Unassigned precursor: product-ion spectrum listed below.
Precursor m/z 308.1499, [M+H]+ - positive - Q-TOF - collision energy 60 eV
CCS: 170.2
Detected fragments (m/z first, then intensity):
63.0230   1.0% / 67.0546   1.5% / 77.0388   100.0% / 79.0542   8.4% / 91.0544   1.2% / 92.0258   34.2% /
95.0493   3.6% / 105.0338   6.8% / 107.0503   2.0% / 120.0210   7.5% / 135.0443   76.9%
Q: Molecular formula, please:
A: C16H21NO5
Q: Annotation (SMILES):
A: COc1ccccc1C(=O)NCC(C(=O)O)C1CCOCC1
